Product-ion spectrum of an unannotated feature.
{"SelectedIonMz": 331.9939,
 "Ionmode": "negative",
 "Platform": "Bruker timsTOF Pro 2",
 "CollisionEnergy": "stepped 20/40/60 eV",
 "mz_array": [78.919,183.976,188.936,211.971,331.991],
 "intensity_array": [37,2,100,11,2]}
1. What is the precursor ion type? [M-H]-
2. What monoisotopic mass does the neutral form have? 333.0012
3. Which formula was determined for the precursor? C12H12BrFNO4-
4. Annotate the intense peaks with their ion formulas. 211.971 C8H7BrNO-, 188.936 C6H3BrFO-, 78.919 Br-
5. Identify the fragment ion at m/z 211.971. C8H7BrNO-
6. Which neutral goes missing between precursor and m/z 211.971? C4H5FO3
7. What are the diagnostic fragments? 78.919 = bromide
8. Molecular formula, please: C12H13BrFNO4
9. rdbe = 6
10. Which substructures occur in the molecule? carboxylic acid, amide, benzene ring, aryl fluoride, aryl bromide
11. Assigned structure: CN(CCC(=O)O)C(=O)COc1ccc(Br)cc1F
12. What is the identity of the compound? 3-[2-(4-bromo-2-fluorophenoxy)-N-methylacetamido]propanoic acid
